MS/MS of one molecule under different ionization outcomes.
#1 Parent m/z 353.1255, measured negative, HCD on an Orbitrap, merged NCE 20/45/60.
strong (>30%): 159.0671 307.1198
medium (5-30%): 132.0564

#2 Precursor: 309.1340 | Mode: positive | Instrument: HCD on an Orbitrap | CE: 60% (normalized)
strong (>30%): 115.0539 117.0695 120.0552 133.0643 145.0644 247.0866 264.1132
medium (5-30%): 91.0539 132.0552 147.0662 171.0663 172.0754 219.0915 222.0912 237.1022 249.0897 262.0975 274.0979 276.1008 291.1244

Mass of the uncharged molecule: 308.1273 from 353.1255 as [M+HCOO]-; 308.1267 from 309.1340 as [M+H]+.
{"formula": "C17H16N4O2", "fragments": "from the [M+HCOO]- precursor, 307.1198 C17H15N4O2-; 159.0671 C8H7N4-; 132.0564 C7H6N3-", "smiles": "OC(CNc1ncnc2ncccc12)c1ccc2c(c1)CCO2"}
